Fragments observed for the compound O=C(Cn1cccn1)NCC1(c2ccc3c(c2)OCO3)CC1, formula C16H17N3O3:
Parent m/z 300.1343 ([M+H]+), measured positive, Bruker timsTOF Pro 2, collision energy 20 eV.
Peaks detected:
126.066 56
135.044 35
145.066 100
147.044 50
175.076 94
192.103 17
214.087 33
300.135 53
Collision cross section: 161.1
